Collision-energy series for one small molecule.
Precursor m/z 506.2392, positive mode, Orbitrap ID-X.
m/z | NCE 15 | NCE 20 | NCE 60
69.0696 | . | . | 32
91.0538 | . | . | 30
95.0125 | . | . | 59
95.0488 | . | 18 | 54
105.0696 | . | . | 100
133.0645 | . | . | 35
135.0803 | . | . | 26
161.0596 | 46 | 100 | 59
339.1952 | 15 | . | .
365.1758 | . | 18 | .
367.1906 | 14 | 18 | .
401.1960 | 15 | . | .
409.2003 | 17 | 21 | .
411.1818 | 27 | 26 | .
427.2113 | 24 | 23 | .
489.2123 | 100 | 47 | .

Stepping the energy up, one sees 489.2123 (C26H33O9+) lose its lead to 105.0696 (C8H9+).
{"adduct": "[M+NH4]+", "formula": "C26H32O9", "np_class": "Terpenoids > Triterpenoids > Limonoids", "smiles": "CC12C(=O)CC3C(C)(C)OC(=O)CC(O)C3(C)C1C(O)CC1(C)C(c3ccoc3)OC(=O)C3OC312"}
